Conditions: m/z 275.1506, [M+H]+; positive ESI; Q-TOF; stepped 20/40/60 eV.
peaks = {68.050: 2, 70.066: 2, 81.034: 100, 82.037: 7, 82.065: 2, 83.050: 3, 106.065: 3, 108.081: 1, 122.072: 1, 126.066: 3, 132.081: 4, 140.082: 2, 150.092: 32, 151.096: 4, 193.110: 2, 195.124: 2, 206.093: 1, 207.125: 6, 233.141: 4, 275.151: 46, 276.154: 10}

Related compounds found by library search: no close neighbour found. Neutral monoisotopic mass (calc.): 274.1430. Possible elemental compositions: C14H18N4O2 (+1.3 ppm), C11H22ClF3N2 (+3.5 ppm), C9H19ClN8 (+4.4 ppm), C12H23N2O3P (-4.8 ppm); 12 CHNOPSFCl formulas within 10 ppm. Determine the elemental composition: C14H18N4O2. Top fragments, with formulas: 233.141 C12H17N4O+, 207.125 C10H15N4O+, 150.092 C9H12NO+, 132.081 C9H10N+, 81.034 C5H5O+. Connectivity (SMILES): CC(=O)Nc1ccn(C2CCN(Cc3ccco3)C2)n1.
